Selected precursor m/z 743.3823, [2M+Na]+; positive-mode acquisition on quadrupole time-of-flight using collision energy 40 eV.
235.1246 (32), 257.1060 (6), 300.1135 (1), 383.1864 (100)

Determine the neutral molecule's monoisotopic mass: 360.1962. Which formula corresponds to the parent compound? C19H25FN4O2. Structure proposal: Cc1ccc(C(=O)N2CCN(Cc3nc(CC(C)C)no3)CC2)cc1F.
